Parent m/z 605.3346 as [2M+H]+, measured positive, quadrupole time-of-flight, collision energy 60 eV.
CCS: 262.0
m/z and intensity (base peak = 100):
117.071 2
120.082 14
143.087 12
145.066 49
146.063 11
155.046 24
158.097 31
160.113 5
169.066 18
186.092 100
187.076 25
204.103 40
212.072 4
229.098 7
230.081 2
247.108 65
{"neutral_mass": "302.1630", "formula": "C17H22N2O3", "fragments": "247.108 C13H15N2O3+, 204.103 C12H14NO2+, 187.076 C12H11O2+, 186.092 C12H12NO+, 158.097 C11H12N+", "groups": "ester; urea; benzene ring", "smiles": "CC1=C(C(=O)OC(C)(C)C)C(c2ccc(C)cc2)NC(=O)N1", "name": "tert-butyl 6-methyl-4-(4-methylphenyl)-2-oxo-1,2,3,4-tetrahydropyrimidine-5-carboxylate"}
